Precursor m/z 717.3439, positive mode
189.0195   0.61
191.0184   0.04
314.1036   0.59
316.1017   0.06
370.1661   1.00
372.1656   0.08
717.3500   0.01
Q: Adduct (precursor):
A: [2M+Na]+
Q: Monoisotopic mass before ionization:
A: 347.1766
Q: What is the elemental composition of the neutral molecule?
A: C16H29NO5S
Q: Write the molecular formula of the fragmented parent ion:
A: C32H58N2NaO10S2+
Q: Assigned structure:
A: CC1CCCC(C(=O)OC(C)(C)C)N1C(=O)CS(=O)(=O)C(C)C
Q: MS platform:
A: Bruker timsTOF Pro 2
Q: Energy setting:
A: 20/40/60 eV combined
Q: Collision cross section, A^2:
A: 255.7
